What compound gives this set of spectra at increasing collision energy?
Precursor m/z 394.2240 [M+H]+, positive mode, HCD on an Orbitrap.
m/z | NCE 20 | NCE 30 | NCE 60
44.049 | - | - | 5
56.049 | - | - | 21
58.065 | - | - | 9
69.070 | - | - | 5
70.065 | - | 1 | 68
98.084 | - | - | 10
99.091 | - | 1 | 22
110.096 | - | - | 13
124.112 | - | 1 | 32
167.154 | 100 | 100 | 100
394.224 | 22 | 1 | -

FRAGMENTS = 167.154 C10H19N2+; 124.112 C8H14N+; 110.096 C7H12N+; 99.091 C5H11N2+; 70.065 C4H8N+; 56.049 C3H6N+
FORMULA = C22H27N5O2
SMILES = Cc1onc(-c2ccccc2)c1-c1nnc(CN2CCN(C3CCCC3)CC2)o1
